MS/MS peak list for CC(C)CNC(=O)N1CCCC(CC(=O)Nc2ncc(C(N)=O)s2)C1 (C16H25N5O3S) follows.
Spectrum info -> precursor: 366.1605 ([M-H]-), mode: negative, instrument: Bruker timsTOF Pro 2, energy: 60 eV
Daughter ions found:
Dominant, > 30 %	99.003 [C3H3N2S-] / 114.998 / 142.009 [C4H4N3OS-] / 166.099 [C8H12N3O-]
Intermediate, 5–30 %	97.994 [C3H2N2S-] / 141.000 / 197.076 [C9H13N2OS-] / 267.092 [C11H15N4O2S-]
CCS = 187.8
